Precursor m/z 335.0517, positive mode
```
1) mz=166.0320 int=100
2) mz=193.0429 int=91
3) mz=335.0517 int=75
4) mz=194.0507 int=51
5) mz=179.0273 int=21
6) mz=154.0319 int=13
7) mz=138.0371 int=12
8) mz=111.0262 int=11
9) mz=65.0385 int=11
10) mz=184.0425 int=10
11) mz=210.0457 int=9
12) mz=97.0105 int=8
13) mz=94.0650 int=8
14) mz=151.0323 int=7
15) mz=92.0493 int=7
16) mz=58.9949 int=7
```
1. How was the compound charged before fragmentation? [M+H]+
2. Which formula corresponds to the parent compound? C15H14N2O3S2
3. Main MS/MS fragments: 194.0507 C9H10N2OS+; 193.0429 C9H9N2OS+; 179.0273 C8H7N2OS+; 111.0262 C6H7S+; 97.0105 C5H5S+
4. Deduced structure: Cc1sc2nc(CS(=O)(=O)c3ccccc3)[nH]c(=O)c2c1C
5. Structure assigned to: 5,6-dimethyl-2-[(phenylsulfonyl)methyl]thieno[2,3-d]pyrimidin-4(3H)-one
6. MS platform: Orbitrap ID-X, MSn scans merged into one pseudo-MS2
7. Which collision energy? stepped or merged NCE 20/30/40/60
